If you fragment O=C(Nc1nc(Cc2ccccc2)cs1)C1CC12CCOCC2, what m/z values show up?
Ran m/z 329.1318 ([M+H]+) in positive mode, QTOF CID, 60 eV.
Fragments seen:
strong (>30%): 113.0171 91.0549 77.0394
medium (5-30%): 70.9958 86.0066
weak (<5%): 191.0646 93.0706 79.0550 69.0455 81.0704
Collision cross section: 180.2
